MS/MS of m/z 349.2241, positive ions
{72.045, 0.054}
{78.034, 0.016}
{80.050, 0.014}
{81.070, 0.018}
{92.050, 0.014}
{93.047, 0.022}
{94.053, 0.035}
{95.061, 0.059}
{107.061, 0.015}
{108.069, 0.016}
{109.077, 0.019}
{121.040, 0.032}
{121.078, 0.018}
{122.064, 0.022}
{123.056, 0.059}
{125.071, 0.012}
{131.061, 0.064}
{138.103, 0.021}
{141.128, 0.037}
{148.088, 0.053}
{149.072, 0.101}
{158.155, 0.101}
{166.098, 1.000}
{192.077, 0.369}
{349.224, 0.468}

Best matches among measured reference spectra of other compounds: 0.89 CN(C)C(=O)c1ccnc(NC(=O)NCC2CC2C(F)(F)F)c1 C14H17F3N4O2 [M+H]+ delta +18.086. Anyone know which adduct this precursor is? [M+H]+. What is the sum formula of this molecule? C18H28N4O3. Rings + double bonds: 7. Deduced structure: CN(C)C(=O)c1ccnc(NC(=O)NCC(C)(C)C2CCOCC2)c1. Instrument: Bruker timsTOF Pro 2. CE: stepped 20/40/60 eV. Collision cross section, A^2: 197.3.
